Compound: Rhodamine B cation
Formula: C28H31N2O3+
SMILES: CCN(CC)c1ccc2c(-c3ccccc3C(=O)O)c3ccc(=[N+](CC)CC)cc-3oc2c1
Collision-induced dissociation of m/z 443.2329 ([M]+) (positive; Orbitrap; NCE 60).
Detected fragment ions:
| m/z | rel. int. |
|---|---|
| 443.2331 | 28 |
| 413.1863 | 8 |
| 399.1707 | 100 |
| 385.1669 | 6 |
| 371.1448 | 3 |
| 355.1063 | 4 |
